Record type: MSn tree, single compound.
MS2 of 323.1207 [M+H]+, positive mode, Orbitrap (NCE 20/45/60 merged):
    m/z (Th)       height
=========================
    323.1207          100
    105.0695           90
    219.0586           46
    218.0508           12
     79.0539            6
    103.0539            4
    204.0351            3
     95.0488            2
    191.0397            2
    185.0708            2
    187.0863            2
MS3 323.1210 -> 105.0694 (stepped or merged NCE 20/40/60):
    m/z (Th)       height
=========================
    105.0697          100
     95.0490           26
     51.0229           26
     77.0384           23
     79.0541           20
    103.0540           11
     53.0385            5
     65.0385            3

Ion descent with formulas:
C19H19N2OS+ -(C11H10N2OS)-> C8H9+
FORMULA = C19H18N2OS
SMILES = COc1ccc(-c2ccc(SCc3ccccc3C)nn2)cc1
